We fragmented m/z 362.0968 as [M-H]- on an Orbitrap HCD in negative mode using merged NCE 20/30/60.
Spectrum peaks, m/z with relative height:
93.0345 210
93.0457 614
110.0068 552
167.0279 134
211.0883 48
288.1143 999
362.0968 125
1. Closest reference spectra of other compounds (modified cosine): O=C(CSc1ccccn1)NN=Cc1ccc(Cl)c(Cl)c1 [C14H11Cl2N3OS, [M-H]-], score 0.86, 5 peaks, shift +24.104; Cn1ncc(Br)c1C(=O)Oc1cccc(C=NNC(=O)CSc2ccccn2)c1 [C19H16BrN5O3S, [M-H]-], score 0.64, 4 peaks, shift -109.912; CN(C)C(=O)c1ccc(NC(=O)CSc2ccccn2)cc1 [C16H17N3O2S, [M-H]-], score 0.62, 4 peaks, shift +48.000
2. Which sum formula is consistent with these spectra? C20H17N3O2S
3. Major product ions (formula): 211.0883 C13H11N2O-, 167.0279 C7H7N2OS-, 110.0068 C5H4NS-, 93.0345 C6H5O-
4. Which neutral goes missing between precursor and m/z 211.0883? C7H5NOS
5. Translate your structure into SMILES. O=C(CSc1ccccn1)NN=Cc1cccc(Oc2ccccc2)c1
